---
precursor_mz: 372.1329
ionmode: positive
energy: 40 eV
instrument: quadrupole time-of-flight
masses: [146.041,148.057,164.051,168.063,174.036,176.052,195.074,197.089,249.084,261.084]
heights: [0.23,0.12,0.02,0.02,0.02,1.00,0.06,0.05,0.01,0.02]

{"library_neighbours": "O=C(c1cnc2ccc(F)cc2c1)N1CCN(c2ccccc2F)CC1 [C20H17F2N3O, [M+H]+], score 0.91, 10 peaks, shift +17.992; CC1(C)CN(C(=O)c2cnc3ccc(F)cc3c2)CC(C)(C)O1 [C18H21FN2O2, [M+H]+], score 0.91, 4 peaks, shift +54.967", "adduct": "[M+H]+", "formula": "C20H16F3N3O", "fragments": "176.052 C10H7FNO+", "smiles": "O=C(c1cnc2ccc(F)cc2c1)N1CCN(c2cc(F)ccc2F)CC1"}
